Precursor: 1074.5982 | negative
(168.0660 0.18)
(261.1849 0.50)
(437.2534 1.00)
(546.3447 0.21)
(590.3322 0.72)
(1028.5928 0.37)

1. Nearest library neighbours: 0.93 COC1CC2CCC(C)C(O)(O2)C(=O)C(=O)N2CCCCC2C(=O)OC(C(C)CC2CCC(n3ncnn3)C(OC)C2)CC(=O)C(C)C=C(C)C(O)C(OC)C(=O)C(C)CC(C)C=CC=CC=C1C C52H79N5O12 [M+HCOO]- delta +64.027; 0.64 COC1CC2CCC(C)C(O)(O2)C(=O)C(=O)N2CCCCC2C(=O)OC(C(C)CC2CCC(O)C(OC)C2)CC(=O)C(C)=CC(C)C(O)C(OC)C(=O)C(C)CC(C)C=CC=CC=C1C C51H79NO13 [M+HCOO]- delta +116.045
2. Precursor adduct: [M+HCOO]-
3. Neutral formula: C56H87NO16
4. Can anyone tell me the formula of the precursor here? C57H88NO18-
5. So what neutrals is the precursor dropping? CH2O2 (formic acid from the adduct) to 1028.5928
6. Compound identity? Temsirolimus
7. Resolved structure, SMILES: COC1CC2CCC(C)C(O)(O2)C(=O)C(=O)N2CCCCC2C(=O)OC(C(C)CC2CCC(OC(=O)C(C)(CO)CO)C(OC)C2)CC(=O)C(C)C=C(C)C(O)C(OC)C(=O)C(C)CC(C)C=CC=CC=C1C
8. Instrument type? Orbitrap ID-X
9. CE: 20% (normalized)
